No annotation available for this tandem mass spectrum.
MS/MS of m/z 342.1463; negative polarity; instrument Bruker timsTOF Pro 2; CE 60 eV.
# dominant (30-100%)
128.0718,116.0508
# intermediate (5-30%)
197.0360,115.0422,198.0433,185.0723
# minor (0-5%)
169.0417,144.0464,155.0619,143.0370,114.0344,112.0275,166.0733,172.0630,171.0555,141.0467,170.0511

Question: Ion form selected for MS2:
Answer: [M-H]-
Question: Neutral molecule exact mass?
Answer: 343.1532
Question: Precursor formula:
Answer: C18H20N3O4-
Question: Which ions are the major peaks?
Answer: 198.0433 C11H6N2O2-, 197.0360 C11H5N2O2-, 185.0723 C11H9N2O-, 128.0718 C6H10NO2-, 116.0508 C8H6N-
Question: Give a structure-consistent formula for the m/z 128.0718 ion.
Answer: C6H10NO2-
Question: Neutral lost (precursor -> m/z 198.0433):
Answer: C7H14NO2
Question: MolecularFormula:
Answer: C18H21N3O4
Question: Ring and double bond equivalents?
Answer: 10
Question: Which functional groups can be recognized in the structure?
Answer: carboxylic acid; amide; nitrile; benzene ring; piperidine
Question: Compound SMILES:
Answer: CN(CC(=O)N1CCC(C(=O)O)CC1)C(=O)c1cccc(CC#N)c1
